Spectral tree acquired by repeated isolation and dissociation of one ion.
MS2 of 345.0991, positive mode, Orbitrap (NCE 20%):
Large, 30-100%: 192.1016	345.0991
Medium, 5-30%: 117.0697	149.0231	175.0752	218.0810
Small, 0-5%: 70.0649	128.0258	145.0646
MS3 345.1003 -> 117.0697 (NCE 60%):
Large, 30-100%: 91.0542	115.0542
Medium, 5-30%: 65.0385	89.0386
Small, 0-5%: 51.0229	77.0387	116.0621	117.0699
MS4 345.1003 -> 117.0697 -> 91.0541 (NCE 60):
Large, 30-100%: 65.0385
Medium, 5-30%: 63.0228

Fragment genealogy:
C18H18ClN2O3+ -(C9H9ClN2O3)-> C9H9+ -(C2H2)-> C7H7+
adduct	[M+H]+
formula	C18H17ClN2O3
smiles	O=C(Nc1ccccc1Cl)N1CCC(c2ccc3c(c2)OCO3)C1
